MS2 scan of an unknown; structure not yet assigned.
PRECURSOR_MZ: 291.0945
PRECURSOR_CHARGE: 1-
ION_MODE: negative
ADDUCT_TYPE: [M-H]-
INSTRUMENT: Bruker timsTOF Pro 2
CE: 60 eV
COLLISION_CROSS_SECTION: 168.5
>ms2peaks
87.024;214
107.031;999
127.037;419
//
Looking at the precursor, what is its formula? C15H13F2N2O2-
Fragment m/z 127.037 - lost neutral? C8H8N2O2
Neutral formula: C15H14F2N2O2
Enter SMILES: Cc1cc(=O)n(C)cc1NC(=O)Cc1cc(F)ccc1F
